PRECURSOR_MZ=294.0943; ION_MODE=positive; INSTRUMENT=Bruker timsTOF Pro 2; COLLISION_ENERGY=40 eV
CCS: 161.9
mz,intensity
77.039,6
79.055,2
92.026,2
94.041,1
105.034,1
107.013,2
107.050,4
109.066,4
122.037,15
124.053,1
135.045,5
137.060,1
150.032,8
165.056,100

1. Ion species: [M+H]+
2. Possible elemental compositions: C15H13F2NO3 (+2.3 ppm), C9H15F4NO5 (-5.5 ppm), C8H10F3N7O2 (+7.6 ppm), C13H13ClFN5 (+9.1 ppm); 39 CHNOPSFCl formulas within 10 ppm
3. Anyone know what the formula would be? C15H13F2NO3
4. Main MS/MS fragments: 165.056 C9H9O3+, 77.039 C6H5+
5. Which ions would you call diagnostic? 77.039 = phenyl
6. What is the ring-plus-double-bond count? 9
7. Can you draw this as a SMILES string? COc1ccc(OC)c(C(=O)Nc2cc(F)ccc2F)c1
8. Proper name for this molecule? N-(2,5-difluorophenyl)-2,5-dimethoxybenzamide
